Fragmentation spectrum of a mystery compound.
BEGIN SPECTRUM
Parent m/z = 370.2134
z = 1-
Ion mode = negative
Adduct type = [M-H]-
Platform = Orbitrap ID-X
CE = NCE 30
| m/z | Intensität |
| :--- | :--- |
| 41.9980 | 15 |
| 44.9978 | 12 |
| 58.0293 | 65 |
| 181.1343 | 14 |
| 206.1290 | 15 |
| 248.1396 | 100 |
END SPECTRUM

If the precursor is [M-H]-, then M = 370.2134 + 1.0073 = 371.2207 Da.
Formula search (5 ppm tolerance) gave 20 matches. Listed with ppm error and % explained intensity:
C11H27F2N9O3 +0.5 ppm, 100%
C21H29N3O3 -0.6 ppm, 100%
C15H30N7O2P +2.2 ppm, 100%
Coverage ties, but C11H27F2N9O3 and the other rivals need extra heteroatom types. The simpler C21H29N3O3 is right (-0.6 ppm; RDBE 9).
Interpretation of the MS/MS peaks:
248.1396 C13H18N3O2-, loss of C8H10O
206.1290 C11H16N3O-, loss of C10H12O2
181.1343 C10H17N2O-, loss of C11H11NO2
58.0293 C2H4NO-, loss of C19H24N2O2
41.9980 CNO-, loss of C20H28N2O2; cyanate
Which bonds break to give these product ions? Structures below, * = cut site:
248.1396 *CCNC(=O)C12CC(CN*)(C1)OC21CCNCC1
181.1343 *NCC12CC(*)(C1)C1(CCNCC1)O2
58.0293 *NC(C)=O
ID: CC(=O)NCC12CC(C(=O)NCCc3ccccc3)(C1)C1(CCNCC1)O2  FORMULA: C21H29N3O3
Stereoisomers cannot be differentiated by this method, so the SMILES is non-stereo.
